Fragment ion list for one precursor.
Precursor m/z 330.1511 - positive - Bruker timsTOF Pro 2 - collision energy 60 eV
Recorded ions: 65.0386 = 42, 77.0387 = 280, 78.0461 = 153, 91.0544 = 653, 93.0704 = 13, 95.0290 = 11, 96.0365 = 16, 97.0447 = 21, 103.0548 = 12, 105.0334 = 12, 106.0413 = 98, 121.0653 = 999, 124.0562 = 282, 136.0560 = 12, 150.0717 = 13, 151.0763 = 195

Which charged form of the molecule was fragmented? [M+H]+. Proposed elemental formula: C19H20FNO3. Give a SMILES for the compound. c1(OC)cc(OC)ccc1CC(=O)N1CCCc2ccc(F)cc21.
